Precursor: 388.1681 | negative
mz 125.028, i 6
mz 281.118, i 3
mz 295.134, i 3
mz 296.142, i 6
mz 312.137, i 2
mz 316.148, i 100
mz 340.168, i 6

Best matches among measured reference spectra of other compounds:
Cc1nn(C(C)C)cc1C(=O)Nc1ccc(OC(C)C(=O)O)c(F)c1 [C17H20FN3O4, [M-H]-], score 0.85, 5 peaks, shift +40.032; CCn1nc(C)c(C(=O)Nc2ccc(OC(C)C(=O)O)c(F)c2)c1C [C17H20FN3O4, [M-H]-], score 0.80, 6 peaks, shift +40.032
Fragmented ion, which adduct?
[M-H]-
Formula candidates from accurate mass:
C20H24FN3O4 (+0.8 ppm), C14H33FN3O2PS2 (+4.6 ppm), C12H25F2N5O7 (+8.2 ppm), C15H22F3N7O2 (-8.6 ppm), C13H24ClF4N7 (+9.2 ppm); 94 CHNOPSFCl formulas within 10 ppm
Neutral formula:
C20H24FN3O4
Functional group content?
carboxylic acid; amide; benzene ring; pyrazole; aryl fluoride
Report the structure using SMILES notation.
CC(Oc1ccc(NC(=O)c2cn(C)nc2C2CCCCC2)cc1F)C(=O)O
Which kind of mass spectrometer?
Bruker timsTOF Pro 2
CE:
40 eV
CCS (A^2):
196.6
